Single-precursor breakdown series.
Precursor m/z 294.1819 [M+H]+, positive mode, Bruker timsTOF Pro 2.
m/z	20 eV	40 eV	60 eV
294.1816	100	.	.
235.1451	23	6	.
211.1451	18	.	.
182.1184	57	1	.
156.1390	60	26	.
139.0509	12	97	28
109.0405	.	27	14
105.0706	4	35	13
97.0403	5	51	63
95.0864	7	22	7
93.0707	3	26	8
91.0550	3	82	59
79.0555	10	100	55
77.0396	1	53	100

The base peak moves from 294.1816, C15H24N3O3+, at the lowest energy to 77.0396, C6H5+, at the highest.
1. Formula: C15H23N3O3
2. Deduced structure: COCC1(C2CCC2)CN(C(=O)NCc2cnc(C)o2)C1
